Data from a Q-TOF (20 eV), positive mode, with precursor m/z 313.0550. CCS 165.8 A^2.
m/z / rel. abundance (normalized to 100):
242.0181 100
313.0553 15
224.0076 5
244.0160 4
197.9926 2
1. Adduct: [M+H]+
2. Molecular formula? C13H17BrN2O2
3. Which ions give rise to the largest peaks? 242.0181 C10H13BrNO+; 224.0076 C10H11BrN+
4. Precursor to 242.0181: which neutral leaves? C3H5NO
5. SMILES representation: CCNC(=O)N1CCOC(c2cccc(Br)c2)C1
6. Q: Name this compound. 2-(3-bromophenyl)-N-ethylmorpholine-4-carboxamide
